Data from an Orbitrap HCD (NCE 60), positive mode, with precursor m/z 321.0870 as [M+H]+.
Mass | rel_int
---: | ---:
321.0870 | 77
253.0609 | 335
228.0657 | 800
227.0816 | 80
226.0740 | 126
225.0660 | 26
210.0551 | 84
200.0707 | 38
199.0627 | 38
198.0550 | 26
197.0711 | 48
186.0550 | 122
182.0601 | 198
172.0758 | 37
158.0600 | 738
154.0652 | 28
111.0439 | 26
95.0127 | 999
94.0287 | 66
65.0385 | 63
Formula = C18H12N2O4
Smiles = O=C(Nc1ccc(-c2nc3ccccc3o2)c(O)c1)c1ccco1
Name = N-[4-(1,3-benzoxazol-2-yl)-3-hydroxyphenyl]-2-furamide
